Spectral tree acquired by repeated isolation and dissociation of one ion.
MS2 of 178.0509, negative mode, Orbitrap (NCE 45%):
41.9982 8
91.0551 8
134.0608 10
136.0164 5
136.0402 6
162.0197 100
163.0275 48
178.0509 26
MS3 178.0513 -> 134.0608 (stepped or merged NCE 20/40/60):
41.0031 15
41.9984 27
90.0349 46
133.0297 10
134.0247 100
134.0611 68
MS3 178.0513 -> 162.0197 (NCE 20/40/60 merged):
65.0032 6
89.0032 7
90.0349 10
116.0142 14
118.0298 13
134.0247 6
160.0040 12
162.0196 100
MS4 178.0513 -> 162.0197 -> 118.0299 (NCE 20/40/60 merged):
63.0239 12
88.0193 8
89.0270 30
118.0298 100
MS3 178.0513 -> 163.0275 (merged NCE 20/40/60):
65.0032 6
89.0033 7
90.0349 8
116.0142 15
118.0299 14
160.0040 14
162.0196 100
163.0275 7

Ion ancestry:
C9H8NO3- -(CO2)-> C8H8NO-
C9H8NO3- -(CH4)-> C8H4NO3- -(CO2)-> C7H4NO-
C9H8NO3- -(CH3)-> C8H5NO3-
Question: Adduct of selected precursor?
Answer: [M-H]-
Question: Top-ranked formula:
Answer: C9H9NO3
Question: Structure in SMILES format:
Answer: CC1NC(=O)c2cc(O)cc(O)c21
